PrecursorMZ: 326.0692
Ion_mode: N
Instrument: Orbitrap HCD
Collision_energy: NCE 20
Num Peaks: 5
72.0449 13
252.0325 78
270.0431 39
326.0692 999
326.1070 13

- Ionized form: [M-H]-
- Anyone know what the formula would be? C17H14ClN3O2
- Rings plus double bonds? 12
- What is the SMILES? CCC(=O)Nc1ccccc1-c1nc2cc(Cl)ccc2[nH]c1=O
